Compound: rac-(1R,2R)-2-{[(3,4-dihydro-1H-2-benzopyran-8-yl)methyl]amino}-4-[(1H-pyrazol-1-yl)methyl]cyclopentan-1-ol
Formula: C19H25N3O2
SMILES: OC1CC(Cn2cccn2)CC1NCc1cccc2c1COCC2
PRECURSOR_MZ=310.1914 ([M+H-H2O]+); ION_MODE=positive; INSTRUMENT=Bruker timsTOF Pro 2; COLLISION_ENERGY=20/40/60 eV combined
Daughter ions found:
tall, > 30 %: 310.191. medium, 5–30 %: 69.045,79.054,91.055,117.071,119.086,147.082,242.155.
